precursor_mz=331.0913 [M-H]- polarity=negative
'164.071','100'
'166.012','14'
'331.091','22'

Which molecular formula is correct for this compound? C17H17FN2O2S. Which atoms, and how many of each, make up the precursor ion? C17H16FN2O2S-. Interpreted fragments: 166.012 C8H5FNS-, 164.071 C9H10NO2-. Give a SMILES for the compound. CCOC(=O)c1ccc(NC(=S)NCc2ccc(F)cc2)cc1. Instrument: Orbitrap ID-X. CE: 15% (normalized).
